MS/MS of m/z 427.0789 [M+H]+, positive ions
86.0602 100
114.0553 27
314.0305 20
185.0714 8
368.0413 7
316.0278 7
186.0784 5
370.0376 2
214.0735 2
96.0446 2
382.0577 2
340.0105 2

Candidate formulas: C18H14ClF3N4O3 (+2.3 ppm), C16H20ClFO10 (-3.0 ppm), C14H21ClFN4O4PS (+5.3 ppm), C11H11ClF4N10O2 (+5.9 ppm); 307 CHNOPSFCl formulas within 10 ppm. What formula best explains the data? C18H14ClF3N4O3. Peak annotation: 314.0305 C13H8ClF3N3O+, 185.0714 C11H9N2O+, 86.0602 C4H8NO+. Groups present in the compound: amide; benzene ring; pyridine; trifluoromethyl; aryl chloride. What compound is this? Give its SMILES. NC(=O)CCCc1nc(-c2ccc(Oc3ncc(C(F)(F)F)cc3Cl)cc2)no1. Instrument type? Bruker timsTOF Pro 2. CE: 40 eV. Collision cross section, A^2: 204.4.
